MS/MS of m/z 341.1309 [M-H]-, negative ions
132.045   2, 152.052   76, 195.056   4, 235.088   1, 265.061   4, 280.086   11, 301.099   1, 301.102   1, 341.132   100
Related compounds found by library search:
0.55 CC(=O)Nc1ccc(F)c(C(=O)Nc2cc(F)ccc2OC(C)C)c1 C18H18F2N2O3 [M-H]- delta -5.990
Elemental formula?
C19H19FN2O3
Anyone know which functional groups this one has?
amide, benzene ring, aryl fluoride
Predicted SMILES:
C=CCOc1ccccc1CNC(=O)c1cc(NC(C)=O)ccc1F
MS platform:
Bruker timsTOF Pro 2
Collision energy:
20 eV
Collision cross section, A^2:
180.1
